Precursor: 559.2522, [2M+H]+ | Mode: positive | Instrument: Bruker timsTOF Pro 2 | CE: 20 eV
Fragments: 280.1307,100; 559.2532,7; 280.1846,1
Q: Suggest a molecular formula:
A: C13H17N3O4
